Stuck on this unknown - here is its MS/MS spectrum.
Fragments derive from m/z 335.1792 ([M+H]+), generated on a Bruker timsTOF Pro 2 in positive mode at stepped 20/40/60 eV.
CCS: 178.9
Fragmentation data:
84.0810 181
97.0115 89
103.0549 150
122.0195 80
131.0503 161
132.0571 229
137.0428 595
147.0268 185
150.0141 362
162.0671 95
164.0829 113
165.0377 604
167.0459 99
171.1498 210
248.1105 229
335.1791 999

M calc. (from [M+H]+): 335.1792 - 1.0073 = 334.1719 Da
With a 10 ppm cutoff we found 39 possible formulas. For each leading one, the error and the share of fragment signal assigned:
C11H26N8S2 -0.8 ppm, 80%
C18H26N2O2S +1.3 ppm, 97%
C13H27ClN6S +3.8 ppm, 87%
C11H23FN8OS +5.9 ppm, 87%
C14H22N8S +9.3 ppm, 86%
We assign C18H26N2O2S, which fits the MS/MS peaks best (+1.3 ppm; RDBE = 7).
Assigned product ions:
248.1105 C14H18NOS+, loss of morpholine (C4H9NO)
171.1498 C9H19N2O+, loss of C9H8OS
165.0377 C9H9OS+, loss of C9H18N2O
150.0141 C8H6OS+, loss of C10H21N2O
147.0268 C9H7S+, loss of C9H20N2O2
137.0428 C8H9S+, loss of C10H18N2O2
132.0571 C9H8O+, loss of C9H19N2OS
131.0503 C9H7O+, loss of C9H20N2OS
84.0810 C5H10N+, loss of C13H17NO2S
Possible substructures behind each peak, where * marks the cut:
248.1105 *C1CN(C(=O)C2CC2c2ccc(C)s2)CC1C
171.1498 *N1CC(C)C(N2CCOCC2)C1
165.0377 *C(=O)C1CC1c1ccc(C)s1
150.0141 *C(=O)C1CC1c1ccc(*)s1
Here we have 4-{4-methyl-1-[2-(5-methylthiophen-2-yl)cyclopropanecarbonyl]pyrrolidin-3-yl}morpholine, C18H26N2O2S, whose SMILES is Cc1ccc(C2CC2C(=O)N2CC(C)C(N3CCOCC3)C2)s1.
